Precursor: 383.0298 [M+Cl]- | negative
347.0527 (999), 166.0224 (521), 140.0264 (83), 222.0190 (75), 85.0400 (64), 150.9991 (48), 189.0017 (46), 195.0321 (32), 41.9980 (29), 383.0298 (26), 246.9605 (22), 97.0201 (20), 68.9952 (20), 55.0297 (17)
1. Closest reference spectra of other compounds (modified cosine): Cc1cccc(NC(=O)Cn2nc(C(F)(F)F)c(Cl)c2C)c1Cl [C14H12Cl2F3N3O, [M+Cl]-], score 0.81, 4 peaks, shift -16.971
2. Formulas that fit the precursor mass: C13H12ClF3N4O2 (+0.9 ppm), C13H17O9P (-1.8 ppm), C14H17ClO8 (-2.3 ppm), C9H14ClN8O3P (-3.2 ppm), C8H13Cl2F3N8 (+3.4 ppm); 65 CHNOPSFCl formulas within 5 ppm
3. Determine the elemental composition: C13H12ClF3N4O2
4. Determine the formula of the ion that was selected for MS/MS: C13H12Cl2F3N4O2-
5. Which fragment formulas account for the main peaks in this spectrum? 347.0527 C13H11ClF3N4O2-, 140.0264 C5H3FN3O-
6. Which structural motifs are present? amide, benzene ring, trifluoromethyl, aryl chloride
7. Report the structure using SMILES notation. Cc1ccc(NC(=O)Cn2nc(C(F)(F)F)n(C)c2=O)cc1Cl
8. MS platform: Orbitrap ID-X
9. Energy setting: stepped or merged NCE 15/20/60
